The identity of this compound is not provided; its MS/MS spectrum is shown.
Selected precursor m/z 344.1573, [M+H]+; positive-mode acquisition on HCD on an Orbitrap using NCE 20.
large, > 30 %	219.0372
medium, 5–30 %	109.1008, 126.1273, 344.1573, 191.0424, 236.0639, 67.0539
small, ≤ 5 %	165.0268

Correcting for [M+H]+, the parent compound comes out at 344.1573 - 1.0073 = 343.1500 Da.
Of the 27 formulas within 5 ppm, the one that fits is C16H20F3N3O2 (-2.2 ppm, RDBE 7).
How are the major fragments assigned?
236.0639 C8H9F3N3O2+, loss of C8H12
219.0372 C8H6F3N2O2+, loss of C8H15N
191.0424 C7H6F3N2O+, loss of C9H15NO
126.1273 C8H16N+, loss of C8H5F3N2O2
109.1008 C8H13+, loss of C8H8F3N3O2
67.0539 C5H7+, loss of C11H14F3N3O2
Correct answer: C1CCCC=C1CCNC(=O)C(C)n1nc(C(F)(F)F)ccc1=O with formula C16H20F3N3O2
Stereo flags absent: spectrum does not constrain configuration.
